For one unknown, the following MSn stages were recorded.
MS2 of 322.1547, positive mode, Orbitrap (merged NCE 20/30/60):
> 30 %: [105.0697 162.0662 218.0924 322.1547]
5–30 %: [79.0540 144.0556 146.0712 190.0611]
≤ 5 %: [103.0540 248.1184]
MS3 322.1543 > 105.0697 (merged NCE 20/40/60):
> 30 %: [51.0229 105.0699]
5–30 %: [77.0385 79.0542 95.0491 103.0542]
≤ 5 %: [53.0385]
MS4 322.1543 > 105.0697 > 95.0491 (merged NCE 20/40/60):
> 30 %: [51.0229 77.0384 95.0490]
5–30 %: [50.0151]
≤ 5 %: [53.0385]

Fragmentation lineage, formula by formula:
C19H20N3O2+ -(C11H11N3O2)-> C8H9+
Adduct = [M+H]+
Formula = C19H19N3O2
Smiles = C(=O)(OCC)c1nc(NC(C)c2ccccc2)c2ccccc2n1
